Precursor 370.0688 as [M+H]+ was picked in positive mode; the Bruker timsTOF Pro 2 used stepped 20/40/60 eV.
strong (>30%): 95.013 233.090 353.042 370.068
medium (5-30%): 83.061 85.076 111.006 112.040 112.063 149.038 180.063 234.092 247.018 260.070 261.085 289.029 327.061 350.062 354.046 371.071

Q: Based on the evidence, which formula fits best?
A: C12H14F3N3O5S
Q: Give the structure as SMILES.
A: NC(=O)c1ccc(S(=O)(=O)N2CCN(C(=O)CC(F)(F)F)CC2)o1
